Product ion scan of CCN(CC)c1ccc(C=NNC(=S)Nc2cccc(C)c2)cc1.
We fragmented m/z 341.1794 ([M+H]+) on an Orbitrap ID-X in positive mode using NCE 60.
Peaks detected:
strong (>30%): 149.120 [C10H15N+] 161.107 [C10H13N2+] 175.123 [C11H15N2+]
medium (5-30%): 107.073 [C7H9N+] 120.080 [C8H10N+] 131.060 134.096 [C9H12N+] 146.084 [C9H10N2+] 147.091 [C9H11N2+] 165.048 [C8H9N2S+] 177.138 [C11H17N2+]
